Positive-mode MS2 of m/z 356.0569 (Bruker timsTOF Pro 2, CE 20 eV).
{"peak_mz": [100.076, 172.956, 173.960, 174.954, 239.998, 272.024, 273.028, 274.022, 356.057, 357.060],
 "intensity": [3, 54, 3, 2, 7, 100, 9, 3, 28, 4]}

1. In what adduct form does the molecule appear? [M+H]+
2. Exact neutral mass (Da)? 355.0490
3. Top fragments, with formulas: 272.024 C12H12Cl2NO2+, 239.998 C11H8Cl2NO+, 172.956 C7H3Cl2O+
4. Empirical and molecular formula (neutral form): C15H15Cl2N3O3
5. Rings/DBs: 9
6. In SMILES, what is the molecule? COC1CC(c2nc(C)no2)N(C(=O)c2cc(Cl)cc(Cl)c2)C1
7. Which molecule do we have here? 5-[(2R,4S)-1-(3,5-dichlorobenzoyl)-4-methoxypyrrolidin-2-yl]-3-methyl-1,2,4-oxadiazole
